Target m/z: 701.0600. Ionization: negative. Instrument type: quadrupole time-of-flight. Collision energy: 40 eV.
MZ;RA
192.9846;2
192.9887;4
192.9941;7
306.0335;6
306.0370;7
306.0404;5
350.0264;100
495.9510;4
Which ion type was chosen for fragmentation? [2M-H]-. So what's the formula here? C16H14ClNO4S. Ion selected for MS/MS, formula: C32H27Cl2N2O8S2-. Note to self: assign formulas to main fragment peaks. 350.0264 C16H13ClNO4S-, 306.0370 C15H13ClNO2S-, 192.9887 C10H6ClS-. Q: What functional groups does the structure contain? carboxylic acid; amide; benzene ring; morpholine; thiophene; aryl chloride. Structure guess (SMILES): O=C(O)C1CN(C(=O)c2ccc(-c3ccc(Cl)cc3)s2)CCO1.
